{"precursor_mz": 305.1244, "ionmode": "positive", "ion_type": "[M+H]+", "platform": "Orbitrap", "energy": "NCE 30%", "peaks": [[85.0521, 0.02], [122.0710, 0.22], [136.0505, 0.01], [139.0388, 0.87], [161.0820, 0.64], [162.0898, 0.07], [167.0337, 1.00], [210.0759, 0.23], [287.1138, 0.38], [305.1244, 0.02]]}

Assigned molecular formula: C14H16N4O4. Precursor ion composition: C14H17N4O4+. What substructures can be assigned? amide, pyrimidine. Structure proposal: Cc1cc(=O)c(OCC(=O)NCCNc2ncccn2)co1.
